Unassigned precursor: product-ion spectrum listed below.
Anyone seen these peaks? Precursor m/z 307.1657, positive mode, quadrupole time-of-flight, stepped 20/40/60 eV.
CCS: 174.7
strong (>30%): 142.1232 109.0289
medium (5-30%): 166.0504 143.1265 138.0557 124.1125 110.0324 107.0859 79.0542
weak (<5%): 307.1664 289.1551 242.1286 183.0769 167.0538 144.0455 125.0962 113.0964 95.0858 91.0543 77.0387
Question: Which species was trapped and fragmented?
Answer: [M+H]+
Question: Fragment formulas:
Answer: 166.0504 C8H8NO3+, 142.1232 C8H16NO+, 109.0289 C6H5O2+
Question: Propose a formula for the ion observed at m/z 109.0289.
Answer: C6H5O2+
Question: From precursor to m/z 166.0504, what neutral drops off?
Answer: C8H15NO
Question: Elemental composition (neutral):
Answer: C16H22N2O4
Question: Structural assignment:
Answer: Cc1occc1C(=O)NCC(=O)N1CCC(O)C12CCCC2
